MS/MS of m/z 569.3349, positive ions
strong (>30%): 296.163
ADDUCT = [2M+Na]+
FORMULA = C17H23NO2
INSTRUMENT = Bruker timsTOF Pro 2
COLLISION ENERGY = 40 eV
CCS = 236.9
